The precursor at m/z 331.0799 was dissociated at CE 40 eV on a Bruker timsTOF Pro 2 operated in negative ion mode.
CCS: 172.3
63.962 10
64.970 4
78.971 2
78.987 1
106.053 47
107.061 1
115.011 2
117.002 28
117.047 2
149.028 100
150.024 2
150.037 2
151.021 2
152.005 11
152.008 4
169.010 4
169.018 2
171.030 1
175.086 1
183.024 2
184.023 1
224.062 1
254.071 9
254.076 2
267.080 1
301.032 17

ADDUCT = [M-H]-
FORMULA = C13H20N2O4S2
PRECURSOR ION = C13H19N2O4S2-
FRAGMENTS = 301.032 C11H13N2O4S2-; 149.028 C5H9O3S-; 117.002 C4H5O2S-
SMILES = CS(C)(=O)=Nc1ccccc1NS(=O)(=O)CC1CCCO1
